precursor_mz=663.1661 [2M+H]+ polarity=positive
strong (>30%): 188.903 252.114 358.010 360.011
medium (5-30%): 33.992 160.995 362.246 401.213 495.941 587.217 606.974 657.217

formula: C16H14FN3O2S
groups: aniline nitrogen, nitrile, sulfonamide, benzene ring, aryl fluoride
smiles: N#Cc1cc(F)ccc1CN1CCc2ccc(S(N)(=O)=O)cc21
instrument: Bruker timsTOF Pro 2
collision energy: 40 eV
ccs: 228.6
